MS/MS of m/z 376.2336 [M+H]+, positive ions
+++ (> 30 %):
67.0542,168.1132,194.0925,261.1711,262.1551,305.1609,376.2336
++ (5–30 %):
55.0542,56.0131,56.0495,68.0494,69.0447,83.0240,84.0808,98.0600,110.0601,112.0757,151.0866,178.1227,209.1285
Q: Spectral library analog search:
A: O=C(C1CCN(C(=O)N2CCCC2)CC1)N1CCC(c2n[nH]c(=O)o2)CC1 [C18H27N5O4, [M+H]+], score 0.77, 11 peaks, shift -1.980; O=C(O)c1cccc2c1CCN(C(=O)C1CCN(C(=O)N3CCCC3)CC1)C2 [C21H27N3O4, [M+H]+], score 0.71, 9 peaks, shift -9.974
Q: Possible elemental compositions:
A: C15H33F3N3O2P (+0.2 ppm), C17H31F2N5S (-1.3 ppm), C19H29N5O3 (-1.9 ppm), C19H32ClF2N3 (+2.8 ppm), C16H30FN5O4 (-5.0 ppm); 15 CHNOPSFCl formulas within 5 ppm
Q: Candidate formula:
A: C19H29N5O3
Q: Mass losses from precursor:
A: C4H9N (pyrrolidine) to 305.1609
Q: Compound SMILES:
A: Cc1noc(C2CCN(C(=O)C3CCN(C(=O)N4CCCC4)CC3)CC2)n1
Q: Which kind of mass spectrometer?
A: Orbitrap ID-X, MSn scans merged into one pseudo-MS2
Q: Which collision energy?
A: NCE 20/30/40/60 merged
